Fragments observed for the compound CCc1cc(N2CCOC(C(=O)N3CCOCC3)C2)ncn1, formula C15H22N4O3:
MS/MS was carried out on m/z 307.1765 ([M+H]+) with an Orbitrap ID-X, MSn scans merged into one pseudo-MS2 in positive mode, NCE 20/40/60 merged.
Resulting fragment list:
(53.039; 4)
(56.049; 2)
(80.049; 3)
(92.049; 2)
(94.052; 3)
(108.068; 3)
(121.063; 3)
(123.092; 7)
(134.047; 3)
(135.079; 2)
(136.087; 27)
(137.095; 3)
(148.087; 4)
(149.071; 5)
(149.095; 3)
(150.102; 19)
(164.082; 2)
(164.118; 16)
(192.113; 42)
(307.177; 100)
